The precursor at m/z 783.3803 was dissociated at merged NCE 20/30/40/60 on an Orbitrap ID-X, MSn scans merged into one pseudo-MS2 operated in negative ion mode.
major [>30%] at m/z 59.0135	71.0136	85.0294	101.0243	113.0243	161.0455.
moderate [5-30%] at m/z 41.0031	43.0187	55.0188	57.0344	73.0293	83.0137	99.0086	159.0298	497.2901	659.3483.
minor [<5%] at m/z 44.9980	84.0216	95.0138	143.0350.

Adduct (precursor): [M+HCOO]-. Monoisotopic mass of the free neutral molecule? 738.3827. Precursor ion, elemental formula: C39H59O16-. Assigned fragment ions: 161.0455 C6H9O5-; 113.0243 C5H5O3-; 101.0243 C4H5O3-; 85.0294 C4H5O2-; 73.0293 C3H5O2-; 71.0136 C3H3O2-; 59.0135 C2H3O2-; 55.0188 C3H3O-. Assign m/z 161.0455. C6H9O5-. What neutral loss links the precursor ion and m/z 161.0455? C33H50O11. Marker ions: 113.0243 = hexuronic-acid or hexose ring fragment, 59.0135 = acetate or sugar cross-ring ion. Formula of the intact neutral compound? C38H58O14. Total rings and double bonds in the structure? 10. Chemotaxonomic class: Lipids and lipid-like molecules > Steroids and steroid derivatives > Steroid lactones. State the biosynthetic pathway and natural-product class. Terpenoids / Steroids / Cardenolides. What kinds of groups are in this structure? ester, lactone, alcohol, methoxy, glycoside, steroid-type tetracycle. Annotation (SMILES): COC1CC(OC2CCC3(C)C(CCC4C3CCC3(C)C(C5=CC(=O)OC5)C(OC(C)=O)CC43O)C2)OC(C)C1OC1OC(CO)C(O)C(O)C1O. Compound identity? Urechitoxin. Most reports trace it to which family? Apocynaceae.
